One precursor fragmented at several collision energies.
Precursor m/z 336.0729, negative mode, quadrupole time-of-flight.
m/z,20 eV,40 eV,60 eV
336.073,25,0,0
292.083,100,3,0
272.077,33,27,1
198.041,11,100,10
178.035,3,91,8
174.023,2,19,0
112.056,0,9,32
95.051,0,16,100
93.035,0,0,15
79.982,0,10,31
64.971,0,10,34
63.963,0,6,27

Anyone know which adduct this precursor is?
[M-H]-
Which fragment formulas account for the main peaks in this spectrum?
292.083 C12H16F2NO3S-; 272.077 C12H15FNO3S-; 198.041 C6H10F2NO2S-; 178.035 C6H9FNO2S-; 174.023 C6H8NO3S-; 112.056 C6H7FN-; 93.035 C6H5O-; 79.982 H2NO2S-
State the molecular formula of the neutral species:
C13H17F2NO5S
Annotated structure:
Cc1oc(C)c(S(=O)(=O)NCC2CCCC2(F)F)c1C(=O)O
